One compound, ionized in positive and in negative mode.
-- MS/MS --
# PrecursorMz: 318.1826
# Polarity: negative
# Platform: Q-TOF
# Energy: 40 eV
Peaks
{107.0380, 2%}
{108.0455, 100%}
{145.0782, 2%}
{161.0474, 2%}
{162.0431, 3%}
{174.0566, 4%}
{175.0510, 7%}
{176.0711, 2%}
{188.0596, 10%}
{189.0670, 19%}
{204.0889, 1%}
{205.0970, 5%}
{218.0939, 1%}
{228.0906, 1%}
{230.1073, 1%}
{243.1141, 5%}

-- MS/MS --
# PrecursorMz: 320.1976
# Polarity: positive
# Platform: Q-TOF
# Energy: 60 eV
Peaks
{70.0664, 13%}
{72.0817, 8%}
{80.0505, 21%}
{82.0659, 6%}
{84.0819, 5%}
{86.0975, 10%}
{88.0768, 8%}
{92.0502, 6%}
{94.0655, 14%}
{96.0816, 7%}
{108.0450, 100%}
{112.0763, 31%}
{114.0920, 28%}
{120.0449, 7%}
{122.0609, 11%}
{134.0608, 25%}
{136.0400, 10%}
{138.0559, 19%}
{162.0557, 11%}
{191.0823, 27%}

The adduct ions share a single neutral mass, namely 319.1899 from 318.1826 as [M-H]-, 319.1903 from 320.1976 as [M+H]+.
Top-ranked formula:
C17H25N3O3
Assign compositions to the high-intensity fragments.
from the [M-H]- precursor, 243.1141 C14H15N2O2-, 189.0670 C10H9N2O2-, 188.0596 C10H8N2O2-, 175.0510 C9H7N2O2-, 108.0455 C6H6NO-
Putative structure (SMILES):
Cc1cc(O)nc(C(=O)N(CC2CC2)CC2CN(C)CCO2)c1
